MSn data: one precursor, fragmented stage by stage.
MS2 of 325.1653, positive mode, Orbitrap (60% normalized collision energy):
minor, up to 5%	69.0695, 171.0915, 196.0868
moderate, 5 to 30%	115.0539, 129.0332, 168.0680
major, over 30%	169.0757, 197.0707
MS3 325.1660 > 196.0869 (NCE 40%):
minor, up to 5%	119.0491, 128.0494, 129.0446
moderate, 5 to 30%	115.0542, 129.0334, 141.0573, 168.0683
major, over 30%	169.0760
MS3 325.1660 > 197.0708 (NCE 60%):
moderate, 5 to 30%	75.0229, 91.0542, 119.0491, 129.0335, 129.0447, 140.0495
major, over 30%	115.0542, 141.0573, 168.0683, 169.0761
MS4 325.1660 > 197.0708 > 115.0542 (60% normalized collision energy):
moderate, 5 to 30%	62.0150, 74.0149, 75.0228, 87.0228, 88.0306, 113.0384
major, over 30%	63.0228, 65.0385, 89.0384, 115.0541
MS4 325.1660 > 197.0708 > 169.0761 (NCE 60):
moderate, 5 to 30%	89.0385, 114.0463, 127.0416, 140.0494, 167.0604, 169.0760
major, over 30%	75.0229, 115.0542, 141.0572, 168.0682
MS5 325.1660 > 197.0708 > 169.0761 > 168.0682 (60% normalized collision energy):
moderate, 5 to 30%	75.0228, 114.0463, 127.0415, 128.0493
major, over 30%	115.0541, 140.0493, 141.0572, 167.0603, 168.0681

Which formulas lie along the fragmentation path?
C18H21N4O2+ -(C6H11NO2)-> C12H10N3+
C18H21N4O2+ -(C6H12N2O)-> C12H9N2O+ -(CO)-> C11H9N2+ -(H)-> C11H8N2+
Question: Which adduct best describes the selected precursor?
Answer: [M+H]+
Question: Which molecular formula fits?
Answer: C18H20N4O2
Question: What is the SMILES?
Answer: Cc1ccc(-c2ccc(C(=O)NC3CCC(C(N)=O)C3)cc2)nn1
